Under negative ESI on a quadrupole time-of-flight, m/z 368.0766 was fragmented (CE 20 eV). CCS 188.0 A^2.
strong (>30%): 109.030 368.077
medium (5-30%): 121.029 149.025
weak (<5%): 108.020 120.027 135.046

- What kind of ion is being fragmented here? [M-H]-
- Composition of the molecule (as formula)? C20H16FNO3S
- Give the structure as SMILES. O=C(NC(c1ccc(F)cc1)c1cccs1)C1COc2ccccc2O1
- Compound: N-[(4-fluorophenyl)(thiophen-2-yl)methyl]-2,3-dihydro-1,4-benzodioxine-2-carboxamide
